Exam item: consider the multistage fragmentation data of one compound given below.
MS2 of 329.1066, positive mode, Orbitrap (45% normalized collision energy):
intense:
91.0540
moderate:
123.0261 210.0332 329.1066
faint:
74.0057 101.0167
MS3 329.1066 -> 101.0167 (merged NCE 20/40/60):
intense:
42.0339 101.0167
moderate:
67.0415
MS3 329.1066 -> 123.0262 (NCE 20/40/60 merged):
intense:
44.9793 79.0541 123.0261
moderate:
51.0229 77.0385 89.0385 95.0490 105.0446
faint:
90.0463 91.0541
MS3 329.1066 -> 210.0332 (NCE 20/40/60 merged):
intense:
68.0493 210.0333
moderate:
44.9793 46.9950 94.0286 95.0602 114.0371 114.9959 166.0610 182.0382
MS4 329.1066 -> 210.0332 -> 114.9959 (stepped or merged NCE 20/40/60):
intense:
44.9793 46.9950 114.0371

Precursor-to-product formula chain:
C16H17N4O2S+ -(C13H12N2O2)-> C3H5N2S+
C16H17N4O2S+ -(C8H9N)-> C8H8N3O2S+
Adduct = [M+H]+
Formula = C16H16N4O2S
Smiles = Cc1nsc(N2CC3C(=O)N(Cc4ccccc4)C(=O)C3C2)n1
